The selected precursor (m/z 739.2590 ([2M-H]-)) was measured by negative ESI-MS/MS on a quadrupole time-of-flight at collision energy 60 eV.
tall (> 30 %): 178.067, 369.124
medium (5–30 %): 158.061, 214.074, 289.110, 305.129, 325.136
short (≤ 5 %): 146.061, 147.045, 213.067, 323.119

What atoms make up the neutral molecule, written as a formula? C20H19FN2O4. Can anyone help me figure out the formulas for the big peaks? 325.136 C19H18FN2O2-; 305.129 C19H17N2O2-; 178.067 C10H9FNO-; 158.061 C10H8NO-; 147.045 C9H7O2-. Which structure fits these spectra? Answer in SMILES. O=C(NC(Cc1ccccc1)C(=O)O)c1cc(N2CCCC2=O)ccc1F.
